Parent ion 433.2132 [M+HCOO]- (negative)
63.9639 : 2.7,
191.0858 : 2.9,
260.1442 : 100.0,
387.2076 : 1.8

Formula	C17H32N4O4S
Smiles	CN(C1CCCCC1)S(=O)(=O)N1CCN(C(=O)NC2CCOCC2)CC1
Instrument	Bruker timsTOF Pro 2
Collision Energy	40 eV
Ccs	203.1
